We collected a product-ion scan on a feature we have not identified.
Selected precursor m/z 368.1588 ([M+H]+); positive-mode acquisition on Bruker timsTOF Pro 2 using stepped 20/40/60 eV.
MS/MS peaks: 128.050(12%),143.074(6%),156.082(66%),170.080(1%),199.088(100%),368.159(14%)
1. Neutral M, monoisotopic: 367.1508
2. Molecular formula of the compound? C18H20F3N3O2
3. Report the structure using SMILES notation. O=C(NCCc1ccc2ccccc2n1)N1CCC(O)(C(F)(F)F)CC1
